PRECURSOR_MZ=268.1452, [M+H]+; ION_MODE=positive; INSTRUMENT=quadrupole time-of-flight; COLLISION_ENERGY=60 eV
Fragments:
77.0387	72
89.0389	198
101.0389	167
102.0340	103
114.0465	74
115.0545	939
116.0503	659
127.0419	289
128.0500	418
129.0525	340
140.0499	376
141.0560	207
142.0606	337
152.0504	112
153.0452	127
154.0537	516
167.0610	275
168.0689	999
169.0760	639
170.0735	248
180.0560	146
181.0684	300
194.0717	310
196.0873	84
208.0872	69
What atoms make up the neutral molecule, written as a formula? C16H17N3O. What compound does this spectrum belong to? 4-(2,2-dimethylmorpholin-4-yl)quinoline-3-carbonitrile. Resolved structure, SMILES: CC1(C)CN(c2c(C#N)cnc3ccccc23)CCO1.
